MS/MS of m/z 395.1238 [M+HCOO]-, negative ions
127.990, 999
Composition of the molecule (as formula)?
C15H19ClN6O2
Formula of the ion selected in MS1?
C16H20ClN6O4-
Label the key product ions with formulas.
127.990 C5H3ClNO-
Give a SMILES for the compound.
c1ccc(Cl)c(OCCNC(=O)C2Cn3c(C)nnc3CN2C)n1
Identify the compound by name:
N-{2-[(3-chloropyridin-2-yl)oxy]ethyl}-3,7-dimethyl-5H,6H,7H,8H-[1,2,4]triazolo[4,3-a]pyrazine-6-carboxamide
Instrument:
Bruker timsTOF Pro 2
Collision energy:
60 eV
CCS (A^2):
249.3
